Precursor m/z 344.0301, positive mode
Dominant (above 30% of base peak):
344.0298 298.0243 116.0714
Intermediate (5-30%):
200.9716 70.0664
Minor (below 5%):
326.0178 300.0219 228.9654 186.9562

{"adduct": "[M+H]+", "neutral_mass": "343.0219", "formula": "C14H15BrFNO3", "name": "(2R)-1-[3-(4-bromo-2-fluorophenyl)propanoyl]pyrrolidine-2-carboxylic acid", "smiles": "c1c(Br)ccc(CCC(=O)N2CCCC2C(=O)O)c1F", "instrument": "Bruker timsTOF Pro 2", "collision_energy": "20 eV", "ccs": "165.9"}
